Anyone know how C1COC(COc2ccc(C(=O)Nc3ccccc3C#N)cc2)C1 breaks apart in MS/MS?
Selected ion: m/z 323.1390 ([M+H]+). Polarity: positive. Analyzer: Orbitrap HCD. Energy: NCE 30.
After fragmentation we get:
strong (>30%): 43.017 67.054 85.064 121.028 205.086 239.081 323.139
medium (5-30%): 57.069 95.048 145.039 161.096 187.075
weak (<5%): 133.064 173.107 251.081
